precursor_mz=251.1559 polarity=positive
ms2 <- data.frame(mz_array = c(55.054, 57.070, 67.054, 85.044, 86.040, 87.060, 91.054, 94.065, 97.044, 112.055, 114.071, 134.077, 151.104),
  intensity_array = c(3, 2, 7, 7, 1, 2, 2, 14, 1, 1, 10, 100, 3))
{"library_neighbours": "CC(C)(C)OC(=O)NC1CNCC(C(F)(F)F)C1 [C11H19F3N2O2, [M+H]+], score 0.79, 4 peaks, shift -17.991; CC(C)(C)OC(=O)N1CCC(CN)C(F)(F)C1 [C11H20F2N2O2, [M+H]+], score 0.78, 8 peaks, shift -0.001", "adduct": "[M+H]+", "neutral_mass": "250.1493", "candidate_formulas": "C16H23Cl (-0.8 ppm), C14H19FN2O (+1.9 ppm), C11H20F2N2O2 (-2.6 ppm), C12H24FO2P (-4.7 ppm)", "formula": "C11H20F2N2O2", "fragments": "134.077 C6H10F2N+; 114.071 C6H9FN+; 94.065 C6H8N+", "diagnostic_ions": "57.070 = butyl cation", "groups": "secondary amine, carbamate, piperidine", "smiles": "C1NC(CNC(=O)OC(C)(C)C)CCC1(F)F", "instrument": "Orbitrap ID-X", "collision_energy": "60% (normalized)"}
